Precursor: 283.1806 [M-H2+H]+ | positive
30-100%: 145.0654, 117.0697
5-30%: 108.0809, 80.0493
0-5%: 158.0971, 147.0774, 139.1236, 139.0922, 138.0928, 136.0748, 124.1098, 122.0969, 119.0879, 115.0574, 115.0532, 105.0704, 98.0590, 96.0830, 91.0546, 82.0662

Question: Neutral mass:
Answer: 284.1889
Question: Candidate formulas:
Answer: C18H24N2O (+0.4 ppm), C8H22F2N8O (+1.8 ppm), C15H25FN2O2 (-3.6 ppm), C13H24F4N2 (+5.0 ppm), C16H29O2P (-5.4 ppm); 10 CHNOPSFCl formulas within 10 ppm
Question: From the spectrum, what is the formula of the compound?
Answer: C18H24N2O
Question: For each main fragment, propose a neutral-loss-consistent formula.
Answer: 145.0654 C10H9O+; 139.1236 C8H15N2+; 136.0748 C8H10NO+; 117.0697 C9H9+; 108.0809 C7H10N+; 96.0830 C6H10N+; 91.0546 C7H7+; 80.0493 C5H6N+
Question: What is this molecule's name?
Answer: 7-(2,3-dihydro-1H-indene-4-carbonyl)-2,7-diazaspiro[4.5]decane
Question: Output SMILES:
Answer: O=C(c1cccc2c1CCC2)N1CCCC2(CCNC2)C1
Question: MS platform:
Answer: Bruker timsTOF Pro 2
Question: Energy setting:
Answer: 40 eV
Question: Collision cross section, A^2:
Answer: 176.3
